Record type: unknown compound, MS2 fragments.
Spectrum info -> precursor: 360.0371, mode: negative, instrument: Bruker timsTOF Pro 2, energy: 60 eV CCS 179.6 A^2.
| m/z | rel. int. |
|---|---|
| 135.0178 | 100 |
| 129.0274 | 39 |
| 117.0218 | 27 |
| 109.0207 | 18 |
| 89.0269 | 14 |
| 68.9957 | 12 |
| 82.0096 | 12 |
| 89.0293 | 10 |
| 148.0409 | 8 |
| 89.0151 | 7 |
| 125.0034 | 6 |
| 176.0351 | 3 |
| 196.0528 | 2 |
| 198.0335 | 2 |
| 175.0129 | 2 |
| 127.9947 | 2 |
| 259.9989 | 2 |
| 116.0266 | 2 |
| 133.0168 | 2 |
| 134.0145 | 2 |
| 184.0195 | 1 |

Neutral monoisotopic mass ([M-H]-): 360.0371 + 1.0073 = 361.0444 Da
Within 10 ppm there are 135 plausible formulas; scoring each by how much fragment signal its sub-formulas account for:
C14H11ClF3N3O3 +0.8 ppm, 100%
C13H11F3N3O4P +1.2 ppm, 100%
C12H7F4N5O4 +2.7 ppm, 100%
Product-ion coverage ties C14H11ClF3N3O3 with C12H7F4N5O4; formula assigned as C14H11ClF3N3O3 (+0.8 ppm, RDBE 9).
Major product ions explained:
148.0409 C8H6NO2-, loss of C6H4ClF3N2O
135.0178 C4H2F3N2-, loss of C10H8ClNO3
129.0274 C5H3F2N2-, loss of C9H7ClFNO3
109.0207 C5H2FN2-, loss of C9H8ClF2NO3
89.0269 C6H3N-, loss of C8H7ClF3N2O3
89.0151 C5HN2-, loss of C9H9ClF3NO3
68.9957 CF3-, loss of C13H10ClN3O3
Observed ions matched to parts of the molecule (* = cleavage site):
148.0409 *Nc1cc(C(=O)OC)ccc1*
135.0178 *n1ccc(C(F)(F)F)n1
68.9957 *C(F)(F)F
Final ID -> COC(=O)c1ccc(Cl)c(NC(=O)Cn2ccc(C(F)(F)F)n2)c1 | C14H11ClF3N3O3
